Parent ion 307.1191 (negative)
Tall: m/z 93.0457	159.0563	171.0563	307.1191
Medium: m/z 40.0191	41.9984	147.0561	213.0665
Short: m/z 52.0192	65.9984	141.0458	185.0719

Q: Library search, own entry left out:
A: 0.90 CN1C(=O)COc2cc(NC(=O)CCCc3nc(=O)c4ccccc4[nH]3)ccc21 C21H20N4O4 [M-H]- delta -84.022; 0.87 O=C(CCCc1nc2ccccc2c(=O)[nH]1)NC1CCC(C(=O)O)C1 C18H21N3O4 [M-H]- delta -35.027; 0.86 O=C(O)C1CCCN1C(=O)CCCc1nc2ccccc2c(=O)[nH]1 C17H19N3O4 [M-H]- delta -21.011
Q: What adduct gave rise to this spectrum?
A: [M-H]-
Q: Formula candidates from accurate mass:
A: C14H20ClF3N2 (-1.1 ppm), C10H13FN10O (+1.9 ppm), C17H16N4O2 (-3.1 ppm); 19 CHNOPSFCl formulas within 5 ppm
Q: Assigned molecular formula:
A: C17H16N4O2
Q: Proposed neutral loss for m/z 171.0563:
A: C7H8N2O
Q: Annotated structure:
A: O=C(CCCc1nc(=O)c2ccccc2[nH]1)Nc1ccncc1
Q: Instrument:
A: Orbitrap ID-X, MSn scans merged into one pseudo-MS2
Q: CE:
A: NCE 20/30/40/45/60 merged
